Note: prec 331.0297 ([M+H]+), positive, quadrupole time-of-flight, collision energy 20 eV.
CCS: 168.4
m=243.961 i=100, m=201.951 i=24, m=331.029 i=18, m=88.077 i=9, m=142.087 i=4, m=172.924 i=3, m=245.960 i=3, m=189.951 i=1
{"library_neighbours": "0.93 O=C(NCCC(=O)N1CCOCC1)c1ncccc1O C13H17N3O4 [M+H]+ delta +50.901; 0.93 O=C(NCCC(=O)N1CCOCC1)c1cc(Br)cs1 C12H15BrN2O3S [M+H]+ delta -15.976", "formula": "C12H15BrN2O4", "fragments": "243.961 C8H7BrNO3+, 201.951 C6H5BrNO2+, 88.077 C4H10NO+", "groups": "amide; morpholine; furan; aryl bromide", "smiles": "C1CN(C(=O)CCNC(=O)c2ccc(Br)o2)CCO1"}
